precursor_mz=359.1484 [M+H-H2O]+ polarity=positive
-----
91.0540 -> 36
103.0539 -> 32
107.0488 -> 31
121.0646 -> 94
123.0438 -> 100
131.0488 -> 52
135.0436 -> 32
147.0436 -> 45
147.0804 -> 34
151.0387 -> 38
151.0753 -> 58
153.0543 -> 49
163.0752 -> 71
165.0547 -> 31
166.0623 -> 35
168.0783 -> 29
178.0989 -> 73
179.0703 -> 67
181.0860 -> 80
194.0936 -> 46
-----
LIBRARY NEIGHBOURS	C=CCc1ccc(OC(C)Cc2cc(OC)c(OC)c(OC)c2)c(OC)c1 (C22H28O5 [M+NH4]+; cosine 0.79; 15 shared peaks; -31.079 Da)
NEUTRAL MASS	376.1522
FORMULA	C20H24O7
DIAGNOSTIC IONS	121.0646 = methoxybenzyl
RDBE	9
SMILES	COc1cc(C(=O)O)ccc1OC(C)Cc1cc(OC)c(OC)c(OC)c1
INSTRUMENT	Orbitrap ID-X
COLLISION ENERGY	NCE 60%
